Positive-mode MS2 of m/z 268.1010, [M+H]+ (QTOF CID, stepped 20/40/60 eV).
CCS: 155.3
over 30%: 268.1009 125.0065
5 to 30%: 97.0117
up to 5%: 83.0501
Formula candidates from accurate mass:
C13H15ClFN3 (-0.5 ppm), C13H17NO3S (+3.0 ppm), C9H16F2N3O2P (-4.1 ppm), C10H15F2NO5 (+7.1 ppm); 17 CHNOPSFCl formulas within 10 ppm
What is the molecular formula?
C13H17NO3S
Report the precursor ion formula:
C13H18NO3S+
Proposed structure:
Cc1ccc(C(=O)N2CCOCC23CCOC3)s1
